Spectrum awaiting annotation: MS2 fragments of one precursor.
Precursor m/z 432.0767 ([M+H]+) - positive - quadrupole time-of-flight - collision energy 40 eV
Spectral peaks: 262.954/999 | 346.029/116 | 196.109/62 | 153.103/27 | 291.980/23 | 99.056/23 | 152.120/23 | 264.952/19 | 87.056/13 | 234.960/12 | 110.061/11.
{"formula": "C18H17ClF3N3O2S", "smiles": "O=C(c1sc2cc(C(F)(F)F)ccc2c1Cl)N1CCCC(N2CCNC2=O)C1"}
